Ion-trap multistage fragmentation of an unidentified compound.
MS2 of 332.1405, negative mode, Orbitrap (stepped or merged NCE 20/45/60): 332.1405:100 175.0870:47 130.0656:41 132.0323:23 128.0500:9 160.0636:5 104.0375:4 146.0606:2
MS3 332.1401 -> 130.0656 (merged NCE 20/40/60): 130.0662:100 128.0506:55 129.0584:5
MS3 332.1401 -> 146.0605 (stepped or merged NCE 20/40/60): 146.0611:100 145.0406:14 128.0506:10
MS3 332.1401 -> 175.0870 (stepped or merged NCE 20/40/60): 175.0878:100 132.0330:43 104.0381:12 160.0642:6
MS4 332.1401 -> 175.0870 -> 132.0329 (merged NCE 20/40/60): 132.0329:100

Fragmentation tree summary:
C20H18N3O2- -(C11H10N2O2)-> C9H8N-
C20H18N3O2- -(C11H10N2O)-> C9H8NO-
C20H18N3O2- -(C10H7NO)-> C10H11N2O- -(C3H7)-> C7H4N2O-
{"adduct": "[M-H]-", "formula": "C20H19N3O2", "smiles": "CC(C)c1nc2cc(NC(=O)Cc3c[nH]c4ccccc34)ccc2o1"}
